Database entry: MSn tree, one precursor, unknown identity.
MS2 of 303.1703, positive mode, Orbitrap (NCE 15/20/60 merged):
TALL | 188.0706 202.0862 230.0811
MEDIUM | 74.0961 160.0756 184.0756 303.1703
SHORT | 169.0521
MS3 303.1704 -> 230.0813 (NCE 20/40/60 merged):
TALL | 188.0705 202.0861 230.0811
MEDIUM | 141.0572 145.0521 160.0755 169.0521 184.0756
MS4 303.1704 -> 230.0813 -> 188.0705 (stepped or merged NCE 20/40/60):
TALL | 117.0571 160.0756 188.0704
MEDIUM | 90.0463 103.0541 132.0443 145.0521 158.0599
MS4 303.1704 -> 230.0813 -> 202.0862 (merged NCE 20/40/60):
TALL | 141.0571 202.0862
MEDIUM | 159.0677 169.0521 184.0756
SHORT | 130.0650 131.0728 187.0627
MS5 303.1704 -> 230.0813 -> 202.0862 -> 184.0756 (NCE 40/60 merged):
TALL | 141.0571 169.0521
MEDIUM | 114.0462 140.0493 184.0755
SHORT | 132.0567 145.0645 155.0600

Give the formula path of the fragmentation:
C17H23N2O3+ -(C4H11N)-> C13H12NO3+ -(C2H2O)-> C11H10NO2+
C17H23N2O3+ -(C4H11N)-> C13H12NO3+ -(CO)-> C12H12NO2+ -(H2O)-> C12H10NO+
- Ionized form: [M+H]+
- Anyone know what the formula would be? C17H22N2O3
- Predicted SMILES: CCCN(C)C(=O)CCc1cc2cc(OC)ccc2[nH]c1=O
